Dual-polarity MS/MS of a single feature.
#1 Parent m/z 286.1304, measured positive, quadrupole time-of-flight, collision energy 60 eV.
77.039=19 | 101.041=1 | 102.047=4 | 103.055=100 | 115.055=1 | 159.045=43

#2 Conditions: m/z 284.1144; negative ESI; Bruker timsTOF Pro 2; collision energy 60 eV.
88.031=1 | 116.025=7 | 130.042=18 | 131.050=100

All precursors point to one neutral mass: 285.1231 from 286.1304 as [M+H]+, 285.1217 from 284.1144 as [M-H]-.
Q: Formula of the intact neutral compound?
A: C14H15N5O2
Q: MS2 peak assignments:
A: from the [M+H]+ precursor, 159.045 C10H7O2+, 103.055 C8H7+, 102.047 C8H6+, 77.039 C6H5+
Q: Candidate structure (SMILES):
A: Cc1cccc2cc(C(=O)NCCCc3nn[nH]n3)oc12
